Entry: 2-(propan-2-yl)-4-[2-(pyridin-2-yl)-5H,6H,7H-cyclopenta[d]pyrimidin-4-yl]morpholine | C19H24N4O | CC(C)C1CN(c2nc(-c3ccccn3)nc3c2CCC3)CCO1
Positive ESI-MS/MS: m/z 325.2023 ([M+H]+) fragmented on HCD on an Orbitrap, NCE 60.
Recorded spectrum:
strong (>30%): 107.0602 196.0869 [C12H10N3+] 225.1137 [C13H13N4+] 239.1293 [C14H15N4+] 257.1398 [C14H17N4O+]
medium (5-30%): 131.0603 [C8H7N2+] 198.1025 [C12H12N3+] 222.1028 [C14H12N3+]
